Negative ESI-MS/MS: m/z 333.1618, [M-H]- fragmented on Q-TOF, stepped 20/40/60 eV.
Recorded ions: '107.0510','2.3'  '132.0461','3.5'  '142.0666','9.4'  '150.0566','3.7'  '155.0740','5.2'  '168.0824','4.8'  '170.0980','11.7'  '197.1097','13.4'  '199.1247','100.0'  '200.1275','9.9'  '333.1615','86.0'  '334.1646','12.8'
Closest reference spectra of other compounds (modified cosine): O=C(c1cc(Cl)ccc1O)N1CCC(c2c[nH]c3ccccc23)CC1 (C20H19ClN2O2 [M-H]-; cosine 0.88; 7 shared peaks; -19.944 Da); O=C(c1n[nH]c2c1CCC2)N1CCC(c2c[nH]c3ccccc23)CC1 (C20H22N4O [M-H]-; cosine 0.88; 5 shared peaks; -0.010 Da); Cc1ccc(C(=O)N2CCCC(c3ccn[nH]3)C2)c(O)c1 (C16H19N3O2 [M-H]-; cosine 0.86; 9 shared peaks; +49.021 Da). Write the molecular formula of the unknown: C21H22N2O2. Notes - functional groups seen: amide; phenol; benzene ring; indole; piperidine. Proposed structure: Cc1ccc(C(=O)N2CCC(c3cc4ccccc4[nH]3)CC2)c(O)c1.
